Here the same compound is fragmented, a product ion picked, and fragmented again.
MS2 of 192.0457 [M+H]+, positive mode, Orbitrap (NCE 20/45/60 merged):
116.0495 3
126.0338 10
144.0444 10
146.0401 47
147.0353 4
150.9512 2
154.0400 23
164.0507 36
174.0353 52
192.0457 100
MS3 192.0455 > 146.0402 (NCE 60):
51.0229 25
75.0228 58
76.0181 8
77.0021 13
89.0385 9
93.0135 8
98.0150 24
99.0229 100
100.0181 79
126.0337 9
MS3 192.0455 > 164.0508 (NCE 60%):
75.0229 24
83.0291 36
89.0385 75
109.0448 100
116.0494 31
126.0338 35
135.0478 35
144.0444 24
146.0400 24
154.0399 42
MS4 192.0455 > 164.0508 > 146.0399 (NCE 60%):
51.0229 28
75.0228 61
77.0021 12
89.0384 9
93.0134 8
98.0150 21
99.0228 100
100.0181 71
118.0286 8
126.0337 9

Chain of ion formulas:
C10H7FNO2+ -(CH2O2)-> C9H5FN+
C10H7FNO2+ -(CO)-> C9H7FNO+ -(H2O)-> C9H5FN+
{"formula": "C10H6FNO2", "smiles": "O=C(O)c1cc(F)cc2cccnc12"}
